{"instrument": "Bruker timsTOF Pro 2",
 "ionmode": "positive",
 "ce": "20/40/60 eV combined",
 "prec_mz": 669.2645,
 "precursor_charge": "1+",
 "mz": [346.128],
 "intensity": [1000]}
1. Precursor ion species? [2M+Na]+
2. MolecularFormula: C17H17N5O2
3. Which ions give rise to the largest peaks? 346.128 C17H17N5NaO2+
